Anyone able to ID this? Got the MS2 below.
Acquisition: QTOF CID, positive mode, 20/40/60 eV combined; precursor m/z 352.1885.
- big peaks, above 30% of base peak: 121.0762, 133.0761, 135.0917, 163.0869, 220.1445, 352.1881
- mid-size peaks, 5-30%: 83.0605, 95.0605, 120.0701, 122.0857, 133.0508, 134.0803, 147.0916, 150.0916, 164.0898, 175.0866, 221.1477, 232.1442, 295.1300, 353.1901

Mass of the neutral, [M+H]+ basis: 352.1885 - 1.0073 = 351.1812 Da
Of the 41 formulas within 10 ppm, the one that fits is C18H21N7O (+1.3 ppm, RDBE 12).
Annotated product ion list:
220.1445 C12H18N3O+, loss of C6H4N4
163.0869 C9H11N2O+, loss of C9H11N5
135.0917 C8H11N2+, loss of C10H11N5O
133.0761 C8H9N2+, loss of C10H13N5O
121.0762 C7H9N2+, loss of C11H13N5O
Formula C18H21N7O - structure Cn1ccnc1C1C(CNc2nccc(C#N)n2)CCC(=O)N1C1CC1.
